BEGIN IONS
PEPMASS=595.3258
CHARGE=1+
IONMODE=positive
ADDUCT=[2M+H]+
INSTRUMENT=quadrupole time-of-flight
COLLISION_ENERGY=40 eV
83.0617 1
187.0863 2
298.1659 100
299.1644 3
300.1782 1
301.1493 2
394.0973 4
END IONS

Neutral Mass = 297.1590
Formula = C16H19N5O
Groups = methoxy, secondary amine, benzene ring, imidazole, pyrazole
Smiles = COc1ccc(-c2n[nH]cc2CNCc2cncn2C)cc1
